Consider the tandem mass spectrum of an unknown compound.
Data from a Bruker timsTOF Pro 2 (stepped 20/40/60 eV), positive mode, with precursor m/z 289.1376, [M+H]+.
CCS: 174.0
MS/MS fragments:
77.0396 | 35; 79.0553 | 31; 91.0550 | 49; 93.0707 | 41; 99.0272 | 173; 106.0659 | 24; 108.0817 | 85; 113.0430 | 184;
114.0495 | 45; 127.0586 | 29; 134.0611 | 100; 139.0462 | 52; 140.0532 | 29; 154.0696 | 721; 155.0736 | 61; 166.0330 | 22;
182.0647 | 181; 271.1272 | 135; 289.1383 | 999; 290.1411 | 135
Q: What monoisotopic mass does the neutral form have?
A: 288.1296
Q: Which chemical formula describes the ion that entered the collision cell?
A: C16H21N2OS+
Q: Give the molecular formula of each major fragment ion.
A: 271.1272 C16H19N2S+, 182.0647 C9H12NOS+, 154.0696 C8H12NS+, 134.0611 C8H8NO+, 108.0817 C7H10N+
Q: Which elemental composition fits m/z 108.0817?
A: C7H10N+
Q: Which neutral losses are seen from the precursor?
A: H2O (water) to 271.1272
Q: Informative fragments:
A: 77.0396 = phenyl
Q: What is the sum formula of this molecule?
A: C16H20N2OS
Q: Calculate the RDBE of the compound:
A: 8
Q: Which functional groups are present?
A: amide, benzene ring, thiazole
Q: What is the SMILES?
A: Cc1cccc(NC(=O)Cc2nc(C(C)(C)C)cs2)c1
